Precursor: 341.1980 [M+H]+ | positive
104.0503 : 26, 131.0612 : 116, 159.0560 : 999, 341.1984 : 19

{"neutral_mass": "340.1899", "formula": "C19H24N4O2", "groups": "amide, pyridine, piperidine, imidazole", "smiles": "Cc1cn2ccc(C(=O)N3CCCC(C(=O)NCC4CC4)C3)cc2n1", "instrument": "Bruker timsTOF Pro 2", "collision_energy": "40 eV", "ccs": "188.8"}
